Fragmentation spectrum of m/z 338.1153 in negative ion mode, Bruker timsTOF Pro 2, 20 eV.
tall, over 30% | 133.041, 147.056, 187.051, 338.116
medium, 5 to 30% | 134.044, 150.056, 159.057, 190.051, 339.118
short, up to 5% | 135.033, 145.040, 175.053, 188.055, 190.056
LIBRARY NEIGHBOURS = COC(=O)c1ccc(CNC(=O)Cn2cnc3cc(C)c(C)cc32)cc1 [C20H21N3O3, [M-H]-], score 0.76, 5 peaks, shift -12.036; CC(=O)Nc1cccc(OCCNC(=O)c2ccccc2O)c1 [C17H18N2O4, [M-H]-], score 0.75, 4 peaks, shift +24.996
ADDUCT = [M-H]-
CANDIDATE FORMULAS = C10H19ClFN7O3 (+1.1 ppm), C18H17N3O4 (+2.0 ppm), C14H24F2NO2PS (-2.3 ppm); 61 CHNOPSFCl formulas within 10 ppm
FORMULA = C18H17N3O4
PRECURSOR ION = C18H16N3O4-
FRAGMENTS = 190.051 C10H8NO3-; 187.051 C10H7N2O2-; 159.057 C9H7N2O-; 150.056 C8H8NO2-; 147.056 C8H7N2O-; 133.041 C7H5N2O-
GROUPS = ester, amide, lactam, methoxy, aniline nitrogen, benzene ring
SMILES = COC(=O)c1cccc(NCC(=O)N2CC(=O)Nc3ccccc32)c1
